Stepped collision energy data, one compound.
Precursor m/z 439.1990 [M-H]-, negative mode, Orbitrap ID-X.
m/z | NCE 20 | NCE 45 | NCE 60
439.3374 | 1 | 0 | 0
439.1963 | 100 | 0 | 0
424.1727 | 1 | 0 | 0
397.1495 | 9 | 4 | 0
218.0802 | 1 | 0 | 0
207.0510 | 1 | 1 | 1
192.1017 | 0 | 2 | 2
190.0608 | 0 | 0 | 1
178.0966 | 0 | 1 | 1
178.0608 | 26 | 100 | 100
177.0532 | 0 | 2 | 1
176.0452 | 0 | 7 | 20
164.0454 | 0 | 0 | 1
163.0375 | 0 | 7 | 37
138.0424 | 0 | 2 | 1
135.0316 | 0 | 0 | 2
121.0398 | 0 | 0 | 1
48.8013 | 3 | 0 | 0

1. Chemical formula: C23H28N4O5
2. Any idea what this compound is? butyl 4-(1,3-dimethyl-2,4-dioxo-7-propyl-2,3,4,7-tetrahydro-1H-pyrrolo(2,3-d)pyrimidine-6-carboxamido)benzoate
3. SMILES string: CCCCOC(=O)c1ccc(NC(=O)c2cc3c(=O)n(C)c(=O)n(C)c3n2CCC)cc1
